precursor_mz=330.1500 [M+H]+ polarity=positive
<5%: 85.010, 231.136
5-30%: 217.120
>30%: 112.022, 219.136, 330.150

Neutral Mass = 329.1423
Candidate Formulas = C17H22F3NS (+0.7 ppm), C15H19N7S (+1.4 ppm), C13H26Cl2FN3O (-3.0 ppm), C14H24ClN5S (-4.2 ppm), C13H22F3NO5 (-6.9 ppm); 44 CHNOPSFCl formulas within 10 ppm
Formula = C15H19N7S
Precursor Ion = C15H20N7S+
Fragments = 219.136 C10H15N6+, 217.120 C10H13N6+, 112.022 C5H6NS+
Rdbe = 10
Name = 1-[(4-methyl-1,3-thiazol-5-yl)methyl]-4-{2-methyl-[1,2,4]triazolo[1,5-a]pyrazin-5-yl}piperazine
Smiles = c1(CN2CCN(c3cncc4nc(C)nn34)CC2)scnc1C
Instrument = Bruker timsTOF Pro 2
Collision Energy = 20 eV
Ccs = 175.0
